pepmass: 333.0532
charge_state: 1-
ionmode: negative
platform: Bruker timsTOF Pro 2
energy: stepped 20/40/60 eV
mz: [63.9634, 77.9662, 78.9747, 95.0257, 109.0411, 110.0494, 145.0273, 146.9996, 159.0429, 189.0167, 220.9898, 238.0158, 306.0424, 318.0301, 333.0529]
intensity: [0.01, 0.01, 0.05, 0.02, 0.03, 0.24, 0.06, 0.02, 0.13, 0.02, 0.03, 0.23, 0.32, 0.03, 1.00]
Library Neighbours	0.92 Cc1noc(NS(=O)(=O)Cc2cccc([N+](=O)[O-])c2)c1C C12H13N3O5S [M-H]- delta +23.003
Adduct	[M-H]-
Formula	C13H13F3N2O3S
Precursor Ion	C13H12F3N2O3S-
Fragments	318.0301 C12H9F3N2O3S-; 238.0158 C8H7F3NO2S-; 159.0429 C8H6F3-; 145.0273 C7H4F3-; 109.0411 C5H5N2O-
Smiles	Cc1noc(NS(=O)(=O)Cc2cccc(C(F)(F)F)c2)c1C
